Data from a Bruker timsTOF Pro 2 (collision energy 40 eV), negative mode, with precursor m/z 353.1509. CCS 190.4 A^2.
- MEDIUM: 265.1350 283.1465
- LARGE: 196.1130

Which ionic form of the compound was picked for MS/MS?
[M-H]-
Best-fit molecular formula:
C20H22N2O4
Exercise: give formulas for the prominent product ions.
283.1465 C17H19N2O2-; 265.1350 C17H17N2O-; 196.1130 C14H14N-
SMILES:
Cc1cc(C)c2nc(C3CC3)cc(C(=O)N3CCOC(C(=O)O)C3)c2c1
What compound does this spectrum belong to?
4-(2-cyclopropyl-6,8-dimethylquinoline-4-carbonyl)morpholine-2-carboxylic acid
